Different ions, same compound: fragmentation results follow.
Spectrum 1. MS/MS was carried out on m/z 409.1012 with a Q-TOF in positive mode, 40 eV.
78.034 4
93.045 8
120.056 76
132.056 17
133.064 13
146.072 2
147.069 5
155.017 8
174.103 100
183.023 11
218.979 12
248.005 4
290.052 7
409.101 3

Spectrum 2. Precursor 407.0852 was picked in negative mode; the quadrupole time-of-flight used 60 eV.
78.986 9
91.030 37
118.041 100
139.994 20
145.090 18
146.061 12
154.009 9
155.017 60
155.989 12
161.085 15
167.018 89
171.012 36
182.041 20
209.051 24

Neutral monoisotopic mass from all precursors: 408.0939 from 409.1012 as [M+H]+, 408.0925 from 407.0852 as [M-H]-.
{"formula": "C17H20N4O4S2", "fragments": "from the [M+H]+ precursor, 290.052 C11H16NO4S2+, 174.103 C10H12N3+, 155.017 C7H7O2S+, 132.056 C7H6N3+, 120.056 C6H6N3+", "smiles": "c1cc(S(C)(=O)=O)ccc1S(=O)(=O)NC(CCC)c1nnc2ccccn12"}
